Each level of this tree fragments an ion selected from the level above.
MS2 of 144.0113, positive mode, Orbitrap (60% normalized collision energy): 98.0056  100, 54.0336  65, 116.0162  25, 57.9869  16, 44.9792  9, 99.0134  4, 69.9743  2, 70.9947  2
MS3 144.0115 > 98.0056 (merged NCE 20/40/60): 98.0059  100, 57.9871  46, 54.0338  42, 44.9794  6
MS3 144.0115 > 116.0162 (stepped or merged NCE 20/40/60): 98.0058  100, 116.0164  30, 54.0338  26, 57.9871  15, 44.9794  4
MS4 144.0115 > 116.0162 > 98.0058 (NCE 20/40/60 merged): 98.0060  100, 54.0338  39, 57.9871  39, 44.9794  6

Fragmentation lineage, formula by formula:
C5H6NO2S+ -(CH2O2)-> C4H4NS+
C5H6NO2S+ -(CO)-> C4H6NOS+ -(H2O)-> C4H4NS+
Q: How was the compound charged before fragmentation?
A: [M+H]+
Q: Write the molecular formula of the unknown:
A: C5H5NO2S
Q: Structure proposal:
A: O=C(O)Cc1nccs1
